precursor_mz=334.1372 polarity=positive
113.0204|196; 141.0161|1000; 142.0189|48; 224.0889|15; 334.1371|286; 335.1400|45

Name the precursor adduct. [M+H]+. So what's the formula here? C17H17F2N3O2. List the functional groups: amide, benzene ring, piperidine, aryl fluoride. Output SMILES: C1CC1c1noc(C2CCN(C(=O)c3ccc(F)cc3F)CC2)n1. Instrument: Bruker timsTOF Pro 2. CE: 20/40/60 eV combined.
